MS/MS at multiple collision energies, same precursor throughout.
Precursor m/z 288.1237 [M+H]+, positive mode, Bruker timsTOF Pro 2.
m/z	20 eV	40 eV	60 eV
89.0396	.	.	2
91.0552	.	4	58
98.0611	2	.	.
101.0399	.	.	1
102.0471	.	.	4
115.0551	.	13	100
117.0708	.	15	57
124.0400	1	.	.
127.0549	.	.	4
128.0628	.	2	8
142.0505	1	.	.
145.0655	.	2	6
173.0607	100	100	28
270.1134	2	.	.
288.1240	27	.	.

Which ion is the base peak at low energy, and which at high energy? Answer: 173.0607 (C11H9O2+) and 115.0551 (C9H7+), respectively.
Fragments: 173.0607 C11H9O2+, 117.0708 C9H9+, 115.0551 C9H7+
Formula: C16H17NO4
Smiles: Cc1c(C(=O)N2CCC(C(=O)O)C2)oc2c(C)cccc12
